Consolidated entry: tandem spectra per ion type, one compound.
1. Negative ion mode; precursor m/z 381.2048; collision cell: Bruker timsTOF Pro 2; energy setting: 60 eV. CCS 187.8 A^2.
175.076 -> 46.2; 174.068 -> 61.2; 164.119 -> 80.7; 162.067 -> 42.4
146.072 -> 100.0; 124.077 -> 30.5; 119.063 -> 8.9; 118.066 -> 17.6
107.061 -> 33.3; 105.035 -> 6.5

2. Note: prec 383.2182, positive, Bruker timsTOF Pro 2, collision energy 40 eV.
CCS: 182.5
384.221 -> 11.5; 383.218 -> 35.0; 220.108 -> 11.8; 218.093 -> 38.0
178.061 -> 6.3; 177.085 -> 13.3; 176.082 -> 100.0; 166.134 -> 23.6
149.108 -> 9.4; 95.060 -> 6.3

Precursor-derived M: 382.2121 from 381.2048 as [M-H]-; 382.2109 from 383.2182 as [M+H]+.
Which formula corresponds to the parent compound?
C20H26N6O2
Peak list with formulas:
from the [M-H]- precursor, 174.068 C9H8N3O-; 164.119 C9H14N3-; 162.067 C8H8N3O-; 146.072 C8H8N3-; 107.061 C6H7N2-
Compound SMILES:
Cc1nc2cc(O)nn2c(C)c1CCC(=O)N1CCCC(c2cnn(C)c2)C1
